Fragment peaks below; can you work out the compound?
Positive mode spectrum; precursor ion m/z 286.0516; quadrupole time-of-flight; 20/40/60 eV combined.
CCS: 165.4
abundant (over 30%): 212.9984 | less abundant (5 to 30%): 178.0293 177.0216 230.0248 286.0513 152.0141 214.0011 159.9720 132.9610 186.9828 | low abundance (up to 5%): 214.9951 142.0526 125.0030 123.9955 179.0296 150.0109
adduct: [M+H]+
formula: C12H13Cl2N3O
rdbe: 7
smiles: CCC(=O)NC(C)c1nc2cc(Cl)c(Cl)cc2[nH]1
